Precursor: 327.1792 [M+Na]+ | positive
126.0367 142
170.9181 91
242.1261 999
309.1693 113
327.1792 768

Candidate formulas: C16H24N4O2 (+0.2 ppm), C9H24N10S (-2.1 ppm), C13H25FN4O3 (-3.6 ppm); 7 CHNOPSFCl formulas within 5 ppm
Based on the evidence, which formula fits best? C16H24N4O2
Losses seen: H2O (water) to 309.1693
Resolved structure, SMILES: Cn1cnc(CNC(=O)C2CCCCC2N2CCCC2=O)c1
Which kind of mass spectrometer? Orbitrap ID-X
Collision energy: NCE 45
